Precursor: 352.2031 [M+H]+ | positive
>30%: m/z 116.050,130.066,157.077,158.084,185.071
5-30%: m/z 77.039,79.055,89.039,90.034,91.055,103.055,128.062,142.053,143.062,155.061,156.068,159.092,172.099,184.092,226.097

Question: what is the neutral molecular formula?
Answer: C21H25N3O2
Question: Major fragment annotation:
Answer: 185.071 C11H9N2O+, 159.092 C10H11N2+, 158.084 C10H10N2+, 157.077 C10H9N2+, 156.068 C10H8N2+, 130.066 C9H8N+, 116.050 C8H6N+, 79.055 C6H7+
Question: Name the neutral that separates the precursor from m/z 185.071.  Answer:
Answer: C10H17NO
Question: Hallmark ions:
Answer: 77.039 = phenyl
Question: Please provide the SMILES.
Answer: Cc1ccn(-c2ccc(C(=O)NC3C4CCOC4C34CCCC4)cc2)n1
Question: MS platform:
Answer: Bruker timsTOF Pro 2
Question: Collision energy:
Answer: 60 eV
Question: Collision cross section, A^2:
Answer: 198.2
